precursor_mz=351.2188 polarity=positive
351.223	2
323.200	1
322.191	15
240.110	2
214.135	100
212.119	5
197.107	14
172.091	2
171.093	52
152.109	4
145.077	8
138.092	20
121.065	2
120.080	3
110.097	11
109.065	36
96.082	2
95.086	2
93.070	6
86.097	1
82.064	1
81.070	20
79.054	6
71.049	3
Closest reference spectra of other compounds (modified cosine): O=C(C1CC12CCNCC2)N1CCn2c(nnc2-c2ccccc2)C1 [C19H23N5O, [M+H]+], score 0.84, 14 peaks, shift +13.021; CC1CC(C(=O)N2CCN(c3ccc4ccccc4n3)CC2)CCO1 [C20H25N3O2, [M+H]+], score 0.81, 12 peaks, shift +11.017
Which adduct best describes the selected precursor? [M+H]+
Formula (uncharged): C21H26N4O
Determine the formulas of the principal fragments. 214.135 C13H16N3+, 171.093 C11H11N2+, 109.065 C7H9O+
Structural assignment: O=C(C1CC12CCNCC2)N1CCN(c2ccc3ccccc3n2)CC1
Which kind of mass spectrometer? Bruker timsTOF Pro 2
Energy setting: 40 eV
CCS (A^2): 182.2
